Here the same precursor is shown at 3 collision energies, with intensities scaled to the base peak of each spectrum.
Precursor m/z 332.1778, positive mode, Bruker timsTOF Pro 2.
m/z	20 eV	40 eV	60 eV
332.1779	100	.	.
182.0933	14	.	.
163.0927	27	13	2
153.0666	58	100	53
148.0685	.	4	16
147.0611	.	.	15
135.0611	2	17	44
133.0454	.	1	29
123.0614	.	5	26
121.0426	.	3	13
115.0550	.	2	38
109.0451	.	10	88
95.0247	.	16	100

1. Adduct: [M+H]+
2. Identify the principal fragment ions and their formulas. 182.0933 C8H12N3O2+; 163.0927 C11H12F+; 153.0666 C7H9N2O2+; 148.0685 C10H9F+; 147.0611 C10H8F+; 135.0611 C9H8F+; 133.0454 C9H6F+; 123.0614 C8H8F+
3. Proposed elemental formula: C18H22FN3O2
4. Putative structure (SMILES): O=C(c1ccn(CCOC)n1)N1CC(C)CC1c1ccccc1F
